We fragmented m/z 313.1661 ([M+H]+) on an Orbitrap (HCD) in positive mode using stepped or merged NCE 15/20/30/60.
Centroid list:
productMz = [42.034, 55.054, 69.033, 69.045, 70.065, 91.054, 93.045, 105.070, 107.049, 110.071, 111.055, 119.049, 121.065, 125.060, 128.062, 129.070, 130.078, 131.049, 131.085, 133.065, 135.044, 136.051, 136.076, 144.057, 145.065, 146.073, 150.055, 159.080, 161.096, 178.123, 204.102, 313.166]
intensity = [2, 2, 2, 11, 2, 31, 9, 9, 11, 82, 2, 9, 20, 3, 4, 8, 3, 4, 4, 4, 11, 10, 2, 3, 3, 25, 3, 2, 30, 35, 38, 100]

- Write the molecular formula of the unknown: C17H20N4O2
- Write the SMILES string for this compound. C1CCN(C(=O)Nc2ccnc(C)n2)C1c1ccc(OC)cc1
